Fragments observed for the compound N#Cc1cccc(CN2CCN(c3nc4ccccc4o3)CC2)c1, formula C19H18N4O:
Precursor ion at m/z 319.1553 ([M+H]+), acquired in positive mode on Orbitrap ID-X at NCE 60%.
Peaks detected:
(68.0492, 16%) C4H6N+;
(116.0492, 55%) C8H6N+;
(120.0442, 16%) C7H6NO+;
(134.0472, 27%) C7H6N2O+;
(135.0550, 100%) C7H7N2O+;
(147.0550, 13%) C8H7N2O+;
(148.0630, 19%) C8H8N2O+;
(161.0707, 25%) C9H9N2O+
